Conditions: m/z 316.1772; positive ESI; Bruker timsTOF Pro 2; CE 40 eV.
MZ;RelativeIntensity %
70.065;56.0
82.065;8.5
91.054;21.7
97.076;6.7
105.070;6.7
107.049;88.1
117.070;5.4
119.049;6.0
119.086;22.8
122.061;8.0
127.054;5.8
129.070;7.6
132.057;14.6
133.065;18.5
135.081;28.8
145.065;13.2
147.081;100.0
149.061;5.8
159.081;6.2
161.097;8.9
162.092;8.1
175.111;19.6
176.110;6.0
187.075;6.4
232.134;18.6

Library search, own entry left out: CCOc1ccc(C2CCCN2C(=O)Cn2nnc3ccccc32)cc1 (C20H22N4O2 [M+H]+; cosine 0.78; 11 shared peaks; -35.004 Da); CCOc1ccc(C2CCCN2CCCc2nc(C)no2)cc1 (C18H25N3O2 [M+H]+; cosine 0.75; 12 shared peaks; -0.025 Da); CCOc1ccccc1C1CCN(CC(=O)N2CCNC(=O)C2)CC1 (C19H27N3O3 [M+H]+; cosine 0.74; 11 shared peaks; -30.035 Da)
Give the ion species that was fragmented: [M+H]+
Which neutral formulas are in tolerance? C16H21N5O2 (+1.3 ppm), C13H25ClF3N3 (+3.2 ppm), C14H20F3N5 (+9.0 ppm); 24 CHNOPSFCl formulas within 10 ppm
Which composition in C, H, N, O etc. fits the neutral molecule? C16H21N5O2
Proper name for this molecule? 1-[2-(4-ethoxyphenyl)pyrrolidin-1-yl]-2-(5-methyl-1H-1,2,3,4-tetrazol-1-yl)ethan-1-one
Structure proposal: CCOc1ccc(C2CCCN2C(=O)Cn2nnnc2C)cc1
